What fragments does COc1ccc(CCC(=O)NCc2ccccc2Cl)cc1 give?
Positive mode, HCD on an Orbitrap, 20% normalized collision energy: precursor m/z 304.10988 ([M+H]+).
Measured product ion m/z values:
121.06453 39
125.01498 48
142.04158 100
163.07524 3
245.07265 11
304.10977 33
